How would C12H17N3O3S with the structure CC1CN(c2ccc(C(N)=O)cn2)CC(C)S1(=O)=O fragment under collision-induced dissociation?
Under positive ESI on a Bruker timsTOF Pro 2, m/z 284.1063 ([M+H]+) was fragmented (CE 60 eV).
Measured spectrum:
Abundant (>30%): 117.045 [C7H5N2+] 162.067 [C8H8N3O+]
Less abundant (5-30%): 78.034 [C5H4N+] 119.061 [C7H7N2+] 121.040 [C6H5N2O+] 122.048 [C6H6N2O+] 131.061 [C8H7N2+] 176.082 [C9H10N3O+]
CCS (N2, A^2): 167.3
